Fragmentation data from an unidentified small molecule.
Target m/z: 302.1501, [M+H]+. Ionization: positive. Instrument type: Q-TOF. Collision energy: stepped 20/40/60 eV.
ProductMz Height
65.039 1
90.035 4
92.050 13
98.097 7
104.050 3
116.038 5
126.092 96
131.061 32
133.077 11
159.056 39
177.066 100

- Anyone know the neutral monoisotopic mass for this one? 301.1426
- The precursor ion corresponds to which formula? C16H20N3O3+
- MS2 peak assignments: 177.066 C9H9N2O2+; 159.056 C9H7N2O+; 131.061 C8H7N2+; 126.092 C7H12NO+; 92.050 C6H6N+
- Calculated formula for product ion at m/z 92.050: C6H6N+
- The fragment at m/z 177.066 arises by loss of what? C7H11NO
- Determine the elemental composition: C16H19N3O3
- In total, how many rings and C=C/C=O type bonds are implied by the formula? 9
- What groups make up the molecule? ester; lactam; benzene ring; imidazole
- Translate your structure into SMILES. Cn1cnc2cc(C(=O)OCCN3CCCCC3=O)ccc21
